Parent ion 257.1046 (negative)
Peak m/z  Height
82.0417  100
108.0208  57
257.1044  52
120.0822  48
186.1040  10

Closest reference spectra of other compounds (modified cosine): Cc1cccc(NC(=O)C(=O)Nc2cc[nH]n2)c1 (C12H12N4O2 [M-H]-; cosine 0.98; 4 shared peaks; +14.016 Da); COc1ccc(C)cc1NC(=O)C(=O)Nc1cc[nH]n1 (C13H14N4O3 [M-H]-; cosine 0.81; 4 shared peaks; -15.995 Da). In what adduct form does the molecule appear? [M-H]-. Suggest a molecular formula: C13H14N4O2. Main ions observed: 120.0822 C8H10N-, 108.0208 C4H2N3O-, 82.0417 C3H4N3-. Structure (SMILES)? CCc1ccc(NC(=O)C(=O)Nc2cc[nH]n2)cc1. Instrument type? Bruker timsTOF Pro 2. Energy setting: stepped 20/40/60 eV. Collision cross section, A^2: 164.0.
